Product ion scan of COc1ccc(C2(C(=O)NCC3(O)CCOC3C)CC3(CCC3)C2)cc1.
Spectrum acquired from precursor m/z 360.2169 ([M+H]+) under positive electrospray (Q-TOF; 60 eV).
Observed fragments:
major, > 30 %: 91.055 121.065 129.070 133.065 144.057 145.064 158.073 159.080
